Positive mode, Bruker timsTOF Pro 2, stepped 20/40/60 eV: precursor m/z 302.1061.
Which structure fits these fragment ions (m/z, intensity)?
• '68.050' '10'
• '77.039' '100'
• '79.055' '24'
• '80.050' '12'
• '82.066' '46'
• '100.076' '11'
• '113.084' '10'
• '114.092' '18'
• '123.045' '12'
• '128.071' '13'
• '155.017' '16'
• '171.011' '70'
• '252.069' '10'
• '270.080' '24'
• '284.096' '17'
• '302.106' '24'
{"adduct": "[M+H]+", "formula": "C13H19NO5S", "smiles": "COc1ccccc1S(=O)(=O)N1CC(OC)CC1CO"}
